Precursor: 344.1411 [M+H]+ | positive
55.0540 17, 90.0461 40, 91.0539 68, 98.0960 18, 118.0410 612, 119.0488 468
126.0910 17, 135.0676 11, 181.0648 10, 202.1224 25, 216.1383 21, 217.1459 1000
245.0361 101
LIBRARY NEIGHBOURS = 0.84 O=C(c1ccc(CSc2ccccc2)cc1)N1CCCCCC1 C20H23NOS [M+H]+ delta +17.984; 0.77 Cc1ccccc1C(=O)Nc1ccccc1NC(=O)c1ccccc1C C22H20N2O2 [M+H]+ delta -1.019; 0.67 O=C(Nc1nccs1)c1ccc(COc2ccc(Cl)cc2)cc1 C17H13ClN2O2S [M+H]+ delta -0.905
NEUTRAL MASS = 343.1339
CANDIDATE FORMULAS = C20H22ClNO2 (-0.2 ppm), C10H20ClF2N7O2 (+0.9 ppm), C11H26N3O5PS (+2.2 ppm), C16H23FNO4P (-3.1 ppm), C10H17N9O5 (-4.2 ppm); 29 CHNOPSFCl formulas within 5 ppm
FORMULA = C20H22ClNO2
PRECURSOR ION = C20H23ClNO2+
FRAGMENTS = 245.0361 C14H10ClO2+; 217.1459 C14H19NO+; 119.0488 C8H7O+; 91.0539 C7H7+; 90.0461 C7H6+
DIAGNOSTIC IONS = 91.0539 = benzyl/tropylium
SMILES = CC1CCCCN1C(=O)c1cccc(COc2ccccc2Cl)c1
INSTRUMENT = Orbitrap ID-X
COLLISION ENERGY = NCE 45%
